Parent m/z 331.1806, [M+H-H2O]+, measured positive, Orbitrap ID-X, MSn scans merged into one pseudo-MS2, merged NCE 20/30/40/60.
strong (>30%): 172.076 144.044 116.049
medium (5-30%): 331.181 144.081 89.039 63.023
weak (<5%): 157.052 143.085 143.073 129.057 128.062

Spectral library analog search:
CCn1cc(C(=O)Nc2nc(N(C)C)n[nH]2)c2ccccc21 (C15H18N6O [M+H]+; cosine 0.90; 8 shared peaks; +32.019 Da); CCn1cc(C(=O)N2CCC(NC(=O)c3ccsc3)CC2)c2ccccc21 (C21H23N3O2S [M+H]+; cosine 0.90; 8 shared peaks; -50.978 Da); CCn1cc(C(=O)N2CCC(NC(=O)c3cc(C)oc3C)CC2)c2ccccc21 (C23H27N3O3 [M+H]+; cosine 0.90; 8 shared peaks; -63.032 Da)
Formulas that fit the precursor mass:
C22H24N2O2 (+0.3 ppm), C14H26ClFN6O (-0.5 ppm), C9H23F3N8O3 (-1.8 ppm), C16H30Cl2N4 (-2.5 ppm); 22 CHNOPSFCl formulas within 5 ppm
Neutral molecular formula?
C22H24N2O2
Formula, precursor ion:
C22H23N2O+
Enter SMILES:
CCn1cc(C(=O)NCC2(C(O)c3ccccc3)CC2)c2ccccc21
